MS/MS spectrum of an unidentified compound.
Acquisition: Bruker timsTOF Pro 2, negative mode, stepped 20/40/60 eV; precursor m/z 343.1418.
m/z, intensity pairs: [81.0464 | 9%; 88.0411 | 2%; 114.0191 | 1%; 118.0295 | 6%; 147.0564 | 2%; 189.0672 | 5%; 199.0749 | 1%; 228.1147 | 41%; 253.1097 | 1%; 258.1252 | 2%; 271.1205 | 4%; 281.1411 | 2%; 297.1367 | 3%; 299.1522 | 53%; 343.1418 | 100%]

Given [M-H]-, one obtains M = 343.1418 + 1.0073 = 344.1491 Da.
61 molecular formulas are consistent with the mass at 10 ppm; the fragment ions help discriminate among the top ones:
C10H20N10O2S -0.2 ppm, 99%
C17H20N4O4 +1.8 ppm, 100%
C15H25N2O5P -3.0 ppm, 100%
C10H17FN10O3 +6.3 ppm, 100%
Tie-break: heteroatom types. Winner C17H20N4O4 (+1.8 ppm, RDBE 10); runner-up C15H25N2O5P needs more element kinds.
Fragments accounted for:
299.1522 C16H19N4O2-, loss of carbon dioxide (CO2)
228.1147 C13H14N3O-, loss of C4H5NO3
189.0672 C10H9N2O2-, loss of C7H10N2O2
118.0295 C7H4NO-, loss of C10H15N3O3
81.0464 C4H5N2-, loss of C13H14N2O4
Fragment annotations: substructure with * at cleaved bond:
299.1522 *C(C)NC(=O)c1ccc(NC(=O)c2cc(C)nn2CC)cc1
228.1147 *c1ccc(NC(=O)c2cc(C)nn2CC)cc1
81.0464 *c1cc(C)nn1*
What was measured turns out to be CCn1nc(C)cc1C(=O)Nc1ccc(C(=O)NC(C)C(=O)O)cc1, i.e. C17H20N4O4.
